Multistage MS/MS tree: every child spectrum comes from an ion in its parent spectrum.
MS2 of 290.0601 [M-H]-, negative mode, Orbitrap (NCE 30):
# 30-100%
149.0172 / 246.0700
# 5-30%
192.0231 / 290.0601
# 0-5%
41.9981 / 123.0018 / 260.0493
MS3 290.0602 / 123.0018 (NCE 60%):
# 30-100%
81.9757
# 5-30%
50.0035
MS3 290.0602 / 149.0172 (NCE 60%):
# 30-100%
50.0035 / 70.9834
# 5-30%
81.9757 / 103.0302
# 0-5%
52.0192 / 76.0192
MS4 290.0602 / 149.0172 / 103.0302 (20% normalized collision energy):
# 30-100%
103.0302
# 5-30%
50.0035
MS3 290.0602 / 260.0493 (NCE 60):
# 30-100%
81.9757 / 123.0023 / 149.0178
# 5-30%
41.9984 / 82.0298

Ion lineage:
C13H12N3O3S-, minus C6H7NO3 gives C7H5N2S-, minus CH2S gives C6H3N2-
C13H12N3O3S-, minus CH2O gives C12H10N3O2S-
{"formula": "C13H13N3O3S", "smiles": "Cc1nsc2ncc(C(=O)N3CCC(C(=O)O)C3)cc12"}
